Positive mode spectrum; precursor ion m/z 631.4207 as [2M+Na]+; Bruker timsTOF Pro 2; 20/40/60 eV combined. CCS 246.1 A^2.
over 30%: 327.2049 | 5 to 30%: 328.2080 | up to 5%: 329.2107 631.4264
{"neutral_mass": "304.2151", "formula": "C18H28N2O2", "fragments": "327.2049 C18H28N2NaO2+", "rdbe": "6"}
